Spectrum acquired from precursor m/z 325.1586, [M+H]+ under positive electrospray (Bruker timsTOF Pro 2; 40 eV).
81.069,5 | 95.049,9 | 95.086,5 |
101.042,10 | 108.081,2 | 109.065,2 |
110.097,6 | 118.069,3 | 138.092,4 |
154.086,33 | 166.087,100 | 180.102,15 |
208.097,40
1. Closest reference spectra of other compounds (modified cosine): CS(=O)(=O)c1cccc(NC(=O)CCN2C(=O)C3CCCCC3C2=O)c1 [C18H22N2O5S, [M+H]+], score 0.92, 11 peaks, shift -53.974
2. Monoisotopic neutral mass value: 324.1508
3. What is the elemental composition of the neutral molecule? C16H24N2O3S
4. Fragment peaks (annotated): 208.097 C11H14NO3+; 180.102 C10H14NO2+; 166.087 C9H12NO2+; 154.086 C8H12NO2+; 101.042 C5H9S+
5. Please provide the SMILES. O=C(CCN1C(=O)C2CCCCC2C1=O)NC1CCSCC1
